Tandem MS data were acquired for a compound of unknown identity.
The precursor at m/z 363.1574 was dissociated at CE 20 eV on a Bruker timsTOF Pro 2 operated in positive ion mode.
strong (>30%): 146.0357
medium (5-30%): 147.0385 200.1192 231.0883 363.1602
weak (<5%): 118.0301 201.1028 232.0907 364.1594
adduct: [M+H]+
formula: C19H18N6O2
groups: amide, nitrile, benzene ring
smiles: N#CCc1ccc(NC(=O)CCCNC(=O)c2ccc3[nH]nnc3c2)cc1
name: 4-[(1H-1,2,3-benzotriazol-5-yl)formamido]-N-[4-(cyanomethyl)phenyl]butanamide
